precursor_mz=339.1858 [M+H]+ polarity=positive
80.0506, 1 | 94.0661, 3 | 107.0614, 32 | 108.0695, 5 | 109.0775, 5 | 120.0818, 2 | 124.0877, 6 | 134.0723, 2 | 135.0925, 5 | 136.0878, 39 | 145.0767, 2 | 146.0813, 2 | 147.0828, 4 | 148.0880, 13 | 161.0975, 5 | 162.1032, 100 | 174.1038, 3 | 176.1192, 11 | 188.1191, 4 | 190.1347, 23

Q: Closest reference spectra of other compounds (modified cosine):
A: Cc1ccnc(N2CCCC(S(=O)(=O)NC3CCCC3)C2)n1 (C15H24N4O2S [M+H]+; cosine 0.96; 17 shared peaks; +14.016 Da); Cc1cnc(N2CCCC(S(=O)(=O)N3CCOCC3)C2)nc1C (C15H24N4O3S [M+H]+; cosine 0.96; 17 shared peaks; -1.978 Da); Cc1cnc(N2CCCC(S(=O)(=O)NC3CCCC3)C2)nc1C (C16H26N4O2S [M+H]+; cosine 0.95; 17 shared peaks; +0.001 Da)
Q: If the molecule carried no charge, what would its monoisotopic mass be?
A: 338.1776
Q: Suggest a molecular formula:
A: C16H26N4O2S
Q: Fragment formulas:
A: 190.1347 C11H16N3+; 176.1192 C10H14N3+; 162.1032 C9H12N3+; 148.0880 C8H10N3+; 136.0878 C7H10N3+; 124.0877 C6H10N3+; 109.0775 C6H9N2+; 107.0614 C6H7N2+
Q: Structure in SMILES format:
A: Cc1cc(C)nc(N2CCCC(S(=O)(=O)NC3CCCC3)C2)n1
Q: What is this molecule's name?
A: N-cyclopentyl-1-(4,6-dimethylpyrimidin-2-yl)piperidine-3-sulfonamide
Q: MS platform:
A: Bruker timsTOF Pro 2
Q: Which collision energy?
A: 60 eV
Q: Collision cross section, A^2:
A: 178.8
